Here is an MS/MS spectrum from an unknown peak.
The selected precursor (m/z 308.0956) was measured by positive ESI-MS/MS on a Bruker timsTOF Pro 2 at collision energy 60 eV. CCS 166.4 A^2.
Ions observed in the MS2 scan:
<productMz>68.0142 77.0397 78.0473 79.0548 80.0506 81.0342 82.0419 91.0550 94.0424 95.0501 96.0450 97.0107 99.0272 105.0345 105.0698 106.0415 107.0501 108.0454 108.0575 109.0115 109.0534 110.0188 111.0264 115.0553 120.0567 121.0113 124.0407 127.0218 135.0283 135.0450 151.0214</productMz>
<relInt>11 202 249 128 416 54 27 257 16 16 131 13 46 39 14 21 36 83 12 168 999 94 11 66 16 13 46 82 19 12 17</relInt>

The [M+H]+ assignment implies a neutral mass of 308.0956 - 1.0073 = 307.0883 Da.
For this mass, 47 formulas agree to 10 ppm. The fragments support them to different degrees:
C15H17NO4S +1.6 ppm, 100%
C9H18N5O3PS +5.0 ppm, 100%
C13H14FN5OS -6.5 ppm, 100%
C8H14FN7O3S +6.6 ppm, 100%
Result: C15H17NO4S (+1.6 ppm, RDBE 8). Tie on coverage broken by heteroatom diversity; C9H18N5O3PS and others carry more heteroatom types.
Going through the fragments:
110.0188 C6H6S+, loss of C9H12NO4
109.0534 C6H7NO+, loss of C9H11O3S
109.0115 C6H5S+, loss of C9H13NO4
108.0454 C6H6NO+, loss of C9H12O3S
91.0550 C7H7+, loss of C8H11NO4S
80.0506 C5H6N+, loss of C10H12O4S
79.0548 C6H7+, loss of C9H11NO4S
78.0473 C6H6+, loss of C9H12NO4S
77.0397 C6H5+, loss of C9H13NO4S; phenyl
It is 2-ethoxy-N-(3-hydroxyphenyl)-5-methylbenzene-1-sulfonamide, C15H17NO4S; SMILES string CCOc1ccc(C)cc1S(=O)(=O)Nc1cccc(O)c1.
